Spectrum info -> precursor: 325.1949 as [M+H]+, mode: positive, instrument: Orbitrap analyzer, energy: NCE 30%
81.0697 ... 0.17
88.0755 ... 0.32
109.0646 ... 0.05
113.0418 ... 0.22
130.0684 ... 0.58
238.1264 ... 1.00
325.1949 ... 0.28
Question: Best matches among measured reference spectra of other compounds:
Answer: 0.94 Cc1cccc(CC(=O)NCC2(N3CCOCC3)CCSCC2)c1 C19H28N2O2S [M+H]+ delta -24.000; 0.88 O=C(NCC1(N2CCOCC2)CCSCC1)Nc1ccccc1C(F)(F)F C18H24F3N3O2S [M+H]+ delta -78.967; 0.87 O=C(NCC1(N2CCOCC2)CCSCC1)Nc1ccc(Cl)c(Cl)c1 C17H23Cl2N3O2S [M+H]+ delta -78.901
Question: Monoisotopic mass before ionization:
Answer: 324.1871
Question: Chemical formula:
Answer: C17H28N2O2S
Question: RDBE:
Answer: 5
Question: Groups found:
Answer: amide; tertiary amine; thioether; morpholine
Question: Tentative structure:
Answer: O=C(NCC1(N2CCOCC2)CCSCC1)C1CC=CCC1
